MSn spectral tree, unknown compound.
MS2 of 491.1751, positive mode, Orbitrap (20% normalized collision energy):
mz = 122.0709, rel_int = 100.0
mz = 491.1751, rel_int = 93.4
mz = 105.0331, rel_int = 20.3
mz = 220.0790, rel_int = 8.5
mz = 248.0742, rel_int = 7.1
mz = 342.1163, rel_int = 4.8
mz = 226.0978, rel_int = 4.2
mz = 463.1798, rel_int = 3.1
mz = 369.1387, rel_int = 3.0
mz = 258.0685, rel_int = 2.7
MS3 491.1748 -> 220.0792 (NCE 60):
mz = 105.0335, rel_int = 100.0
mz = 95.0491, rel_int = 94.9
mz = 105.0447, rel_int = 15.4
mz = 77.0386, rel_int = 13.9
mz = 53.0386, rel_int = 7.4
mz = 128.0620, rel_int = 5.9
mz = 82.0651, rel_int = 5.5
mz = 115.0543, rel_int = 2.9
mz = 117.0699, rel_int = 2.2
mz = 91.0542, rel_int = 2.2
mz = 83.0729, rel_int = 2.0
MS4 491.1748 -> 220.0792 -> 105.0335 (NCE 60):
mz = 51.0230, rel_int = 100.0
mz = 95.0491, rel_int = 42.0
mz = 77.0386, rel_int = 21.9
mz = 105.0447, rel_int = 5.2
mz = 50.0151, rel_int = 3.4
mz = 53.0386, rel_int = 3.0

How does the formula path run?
C26H27N4O4S+ -(C14H13N3O3)-> C12H14NOS+ -(C5H9NS)-> C7H5O+
{"adduct": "[M+H]+", "formula": "C26H26N4O4S", "smiles": "CC(=C(CCOC(=O)c1ccccc1)SC(=O)c1ccccc1)N(C=O)Cc1cnc(C)nc1N", "name": "Bentiamine"}
